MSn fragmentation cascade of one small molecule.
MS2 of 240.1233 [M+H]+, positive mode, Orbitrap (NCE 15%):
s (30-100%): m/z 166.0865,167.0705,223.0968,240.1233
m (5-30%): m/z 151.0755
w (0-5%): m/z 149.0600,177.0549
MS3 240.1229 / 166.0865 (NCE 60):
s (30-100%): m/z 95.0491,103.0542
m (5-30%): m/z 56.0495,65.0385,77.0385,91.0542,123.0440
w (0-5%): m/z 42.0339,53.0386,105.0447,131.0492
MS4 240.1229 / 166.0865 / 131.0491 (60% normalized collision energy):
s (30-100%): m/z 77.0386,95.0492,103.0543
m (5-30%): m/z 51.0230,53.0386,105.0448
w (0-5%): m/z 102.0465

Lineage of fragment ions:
C12H18NO4+, minus C3H6O2 gives C9H12NO2+, minus H5NO gives C9H7O+
FORMULA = C12H17NO4
CLASS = Benzene and substituted derivatives / Phenethylamines
SMILES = CCOC(=O)C(C)(N)Cc1ccc(O)c(O)c1
NAME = Methyldopate
